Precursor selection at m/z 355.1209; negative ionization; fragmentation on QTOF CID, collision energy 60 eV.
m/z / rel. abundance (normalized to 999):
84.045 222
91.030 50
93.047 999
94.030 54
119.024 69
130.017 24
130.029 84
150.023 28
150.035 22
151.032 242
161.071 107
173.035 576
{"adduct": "[M-H]-", "candidate_formulas": "C18H17FN4O3 (-0.8 ppm), C16H24F4S2 (+7.4 ppm), C9H22FN8O2PS (-7.4 ppm), C11H20N10S2 (-9.0 ppm); 84 CHNOPSFCl formulas within 10 ppm", "formula": "C18H17FN4O3", "precursor_ion": "C18H16FN4O3-", "fragments": "173.035 C9H5N2O2-; 161.071 C9H9N2O-; 151.032 C7H4FN2O-; 130.029 C8H4NO-; 84.045 C4H6NO-", "smiles": "N(C(=O)c1ccnc(NC(=O)C2CC2)c1)c1ccc(F)c(NC(C)=O)c1"}
